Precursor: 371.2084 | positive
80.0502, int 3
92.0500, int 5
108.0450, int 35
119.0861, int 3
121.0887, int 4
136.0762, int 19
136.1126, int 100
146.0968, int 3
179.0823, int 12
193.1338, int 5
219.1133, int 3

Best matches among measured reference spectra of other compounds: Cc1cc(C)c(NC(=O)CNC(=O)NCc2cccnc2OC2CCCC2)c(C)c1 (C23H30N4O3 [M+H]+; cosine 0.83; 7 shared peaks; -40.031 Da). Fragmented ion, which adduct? [M+H]+. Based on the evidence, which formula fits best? C20H26N4O3. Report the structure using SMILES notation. N(Cc1cccnc1OCC)C(=O)NCC(=O)Nc1c(C)cc(C)cc1C. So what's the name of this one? 2-({[(2-ethoxypyridin-3-yl)methyl]carbamoyl}amino)-N-(2,4,6-trimethylphenyl)acetamide. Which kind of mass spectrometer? Bruker timsTOF Pro 2. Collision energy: 40 eV. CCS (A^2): 186.5.
